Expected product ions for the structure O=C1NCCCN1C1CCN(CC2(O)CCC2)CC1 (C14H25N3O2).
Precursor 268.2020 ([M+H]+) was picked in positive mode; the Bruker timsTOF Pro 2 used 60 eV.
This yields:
# mz | int
65.0398 | 0.05
67.0549 | 0.19
68.0505 | 0.11
77.0393 | 0.03
79.0550 | 0.05
80.0499 | 0.06
81.0579 | 0.04
81.0707 | 0.04
82.0660 | 0.12
83.0734 | 0.03
84.0815 | 0.18
94.0658 | 0.25
96.0815 | 0.15
101.0714 | 0.16
107.0738 | 0.04
120.0814 | 0.04
122.0971 | 0.18
139.0869 | 1.00
153.1027 | 0.09
167.1178 | 0.06
